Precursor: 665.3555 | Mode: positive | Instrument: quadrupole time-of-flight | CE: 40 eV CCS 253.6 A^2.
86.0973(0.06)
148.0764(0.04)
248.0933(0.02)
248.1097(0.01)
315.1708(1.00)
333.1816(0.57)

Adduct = [2M+H]+
Formula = C18H24N2O4
Precursor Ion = C36H49N4O8+
Name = 2,4-dimethyl-5-[1-(2-methylpropyl)-5-oxopyrrolidine-3-amido]benzoic acid
Smiles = Cc1cc(C)c(C(=O)O)cc1NC(=O)C1CC(=O)N(CC(C)C)C1
